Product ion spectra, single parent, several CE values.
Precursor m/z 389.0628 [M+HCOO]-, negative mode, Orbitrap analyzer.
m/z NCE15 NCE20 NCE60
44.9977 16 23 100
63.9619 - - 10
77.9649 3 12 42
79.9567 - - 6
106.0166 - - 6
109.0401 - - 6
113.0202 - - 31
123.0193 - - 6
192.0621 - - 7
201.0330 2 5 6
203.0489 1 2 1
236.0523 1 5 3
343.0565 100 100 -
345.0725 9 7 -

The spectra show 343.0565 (C14H13F2N2O4S-) as the strongest signal at low energy, with 44.9977 (CHO2-) taking its place at high energy.
FRAGMENTS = 343.0565 C14H13F2N2O4S-; 77.9649 NO2S-; 63.9619 O2S-; 44.9977 CHO2-
FORMULA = C14H14F2N2O4S
SMILES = c1(F)cc(F)cc(COC(=O)C2=CN(CC)S(=O)(=O)N=C2C)c1
NAME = 3,5-DIFLUOROBENZYL 2-ETHYL-5-METHYL-2H-1,2,6-THIADIAZINE-4-CARBOXYLATE 1,1-DIOXIDE
